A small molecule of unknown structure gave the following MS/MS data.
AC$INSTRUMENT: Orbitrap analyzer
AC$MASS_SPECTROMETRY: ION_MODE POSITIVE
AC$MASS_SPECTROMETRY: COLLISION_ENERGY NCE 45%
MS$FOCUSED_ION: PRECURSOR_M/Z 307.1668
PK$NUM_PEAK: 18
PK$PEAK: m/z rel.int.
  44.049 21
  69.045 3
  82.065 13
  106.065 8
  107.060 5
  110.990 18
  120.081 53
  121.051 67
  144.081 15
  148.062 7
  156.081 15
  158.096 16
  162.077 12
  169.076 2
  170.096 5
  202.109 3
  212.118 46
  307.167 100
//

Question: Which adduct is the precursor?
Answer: [M+H]+
Question: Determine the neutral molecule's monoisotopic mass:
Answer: 306.1593
Question: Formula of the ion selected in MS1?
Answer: C17H19N6+
Question: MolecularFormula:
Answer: C17H18N6
Question: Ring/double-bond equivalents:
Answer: 12
Question: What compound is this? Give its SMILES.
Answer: c1ccc(N2CC3CN(c4ccc5nncn5n4)CC3C2)cc1
